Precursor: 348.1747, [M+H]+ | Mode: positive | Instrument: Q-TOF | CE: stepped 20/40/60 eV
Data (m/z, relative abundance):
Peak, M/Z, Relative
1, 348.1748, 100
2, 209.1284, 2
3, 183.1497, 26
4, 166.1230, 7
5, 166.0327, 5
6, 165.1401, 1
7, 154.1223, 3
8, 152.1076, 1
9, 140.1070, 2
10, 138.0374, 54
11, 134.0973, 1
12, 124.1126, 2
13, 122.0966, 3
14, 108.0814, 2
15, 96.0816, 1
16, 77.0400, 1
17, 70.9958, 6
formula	C18H25N3O2S
groups	amide, secondary amine, piperidine, pyrrolidine, thiazole
smiles	O=C(Cc1csc(C2CC2)n1)N1CC2(CCNCC2)C2COCC21
